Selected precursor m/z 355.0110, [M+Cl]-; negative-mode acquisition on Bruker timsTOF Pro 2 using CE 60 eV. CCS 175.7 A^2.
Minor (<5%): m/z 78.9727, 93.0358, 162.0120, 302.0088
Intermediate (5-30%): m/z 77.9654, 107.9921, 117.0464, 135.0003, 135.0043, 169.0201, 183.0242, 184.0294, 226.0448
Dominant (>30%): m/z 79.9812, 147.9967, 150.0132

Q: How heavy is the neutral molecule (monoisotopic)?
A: 320.0402
Q: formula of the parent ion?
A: C13H12ClN4O2S2-
Q: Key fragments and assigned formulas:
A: 302.0088 C13H8N3O2S2-, 183.0242 C7H7N2O2S-, 150.0132 C6H4N3S-, 107.9921 C5H2NS-, 79.9812 H2NO2S-, 77.9654 NO2S-
Q: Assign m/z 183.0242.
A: C7H7N2O2S-
Q: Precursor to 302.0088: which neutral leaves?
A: ClH4N
Q: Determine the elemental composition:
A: C13H12N4O2S2
Q: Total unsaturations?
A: 10
Q: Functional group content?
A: aniline nitrogen; sulfonamide; benzene ring; thiophene; pyrimidine
Q: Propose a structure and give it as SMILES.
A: NS(=O)(=O)c1cccc(CNc2ncnc3ccsc23)c1
